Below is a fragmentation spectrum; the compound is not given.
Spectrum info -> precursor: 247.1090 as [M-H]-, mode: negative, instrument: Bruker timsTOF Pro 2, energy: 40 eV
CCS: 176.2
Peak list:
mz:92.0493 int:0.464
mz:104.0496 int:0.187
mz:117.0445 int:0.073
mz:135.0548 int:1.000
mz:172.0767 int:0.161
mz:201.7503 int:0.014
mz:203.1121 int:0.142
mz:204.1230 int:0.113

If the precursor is [M-H]-, then M = 247.1090 + 1.0073 = 248.1163 Da.
10 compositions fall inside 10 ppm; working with C13H16N2O3 (+0.7 ppm; RDBE 7).
Sub-formulas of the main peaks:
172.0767 C11H10NO-, loss of C2H5NO2
135.0548 C7H7N2O-, loss of C6H8O2
117.0445 C7H5N2-, loss of C6H10O3
104.0496 C7H6N-, loss of C6H9NO3
92.0493 C6H6N-, loss of C7H9NO3
Suggested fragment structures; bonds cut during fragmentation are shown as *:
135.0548 *N(*)C(=O)c1cccc(C)n1
92.0493 *c1cccc(C)n1
Compound: 3-methyl-1-(6-methylpyridine-2-carbonyl)pyrrolidine-3-carboxylic acid. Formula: C13H16N2O3. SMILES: c1(C(=O)N2CCC(C)(C(=O)O)C2)cccc(C)n1.
